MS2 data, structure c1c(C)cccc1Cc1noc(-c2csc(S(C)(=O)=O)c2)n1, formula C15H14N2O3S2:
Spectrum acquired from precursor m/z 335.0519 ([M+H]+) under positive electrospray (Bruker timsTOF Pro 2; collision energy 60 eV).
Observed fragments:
109.9824 | 100; 105.0702 | 79; 81.9870 | 70; 77.0387 | 38; 79.0542 | 36; 103.0540 | 27; 188.9681 | 25; 68.9794 | 10; 132.0689 | 5; 69.9871 | 5; 97.9829 | 5; 80.9790 | 4; 111.9777 | 4; 84.9742 | 4; 83.9830 | 3; 120.0806 | 3; 190.9627 | 3; 147.0916 | 2; 133.0526 | 2
Ion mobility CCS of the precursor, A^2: 178.9
